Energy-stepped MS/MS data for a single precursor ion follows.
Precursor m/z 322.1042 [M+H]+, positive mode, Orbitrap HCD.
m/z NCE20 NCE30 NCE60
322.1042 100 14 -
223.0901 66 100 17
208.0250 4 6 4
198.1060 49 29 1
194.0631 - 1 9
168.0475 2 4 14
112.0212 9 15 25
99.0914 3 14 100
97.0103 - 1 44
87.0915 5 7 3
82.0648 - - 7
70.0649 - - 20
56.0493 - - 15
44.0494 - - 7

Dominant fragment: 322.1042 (C15H20N3OS2+) at low energy, 99.0914 (C5H11N2+) at high energy.
Which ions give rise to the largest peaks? 223.0901 C11H15N2OS+; 198.1060 C9H16N3S+; 168.0475 C8H10NOS+; 112.0212 C5H6NS+; 99.0914 C5H11N2+; 97.0103 C5H5S+; 70.0649 C4H8N+; 56.0493 C3H6N+
Which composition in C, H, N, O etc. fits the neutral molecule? C15H19N3OS2
Proposed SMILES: Cc1csc(CN2CCN(C(=O)Cc3cccs3)CC2)n1
